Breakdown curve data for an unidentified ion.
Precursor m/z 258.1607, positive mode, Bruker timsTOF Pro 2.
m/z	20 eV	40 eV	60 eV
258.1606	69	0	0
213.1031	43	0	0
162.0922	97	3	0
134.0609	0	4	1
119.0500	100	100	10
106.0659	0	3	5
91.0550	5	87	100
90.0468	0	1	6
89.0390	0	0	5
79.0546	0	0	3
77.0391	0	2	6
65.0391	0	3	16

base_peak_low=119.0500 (C8H7O+); base_peak_high=91.0550 (C7H7+)
1. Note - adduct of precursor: [M+H]+
2. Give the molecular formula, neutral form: C15H19N3O
3. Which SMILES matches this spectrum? n1c(C)cc(C)n1Cc1cccc(C(=O)NCC)c1
4. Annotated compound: 3-[(3,5-dimethyl-1H-pyrazol-1-yl)methyl]-N-ethylbenzamide
